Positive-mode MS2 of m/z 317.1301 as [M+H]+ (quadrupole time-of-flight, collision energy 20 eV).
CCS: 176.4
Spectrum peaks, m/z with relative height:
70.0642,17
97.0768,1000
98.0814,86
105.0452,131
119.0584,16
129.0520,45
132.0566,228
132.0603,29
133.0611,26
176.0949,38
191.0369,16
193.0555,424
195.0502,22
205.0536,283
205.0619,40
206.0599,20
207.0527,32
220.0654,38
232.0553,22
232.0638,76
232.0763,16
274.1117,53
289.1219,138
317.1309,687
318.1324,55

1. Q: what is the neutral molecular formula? C13H16N8S
2. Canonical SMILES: CCCn1nnnc1CSc1nnc(-c2cccnc2)n1C
